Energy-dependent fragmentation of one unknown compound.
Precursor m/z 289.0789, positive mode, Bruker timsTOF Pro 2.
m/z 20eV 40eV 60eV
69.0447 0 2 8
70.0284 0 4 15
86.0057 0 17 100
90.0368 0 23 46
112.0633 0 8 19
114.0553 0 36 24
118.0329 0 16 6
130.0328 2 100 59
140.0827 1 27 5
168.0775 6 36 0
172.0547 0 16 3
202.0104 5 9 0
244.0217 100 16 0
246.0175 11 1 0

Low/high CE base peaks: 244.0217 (C8H10N3O2S2+) / 86.0057 (C3H4NS+).
Adduct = [M+H]+
Formula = C10H16N4O2S2
Smiles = CN(C)C(=O)CSc1nnc(N2CCOCC2)s1
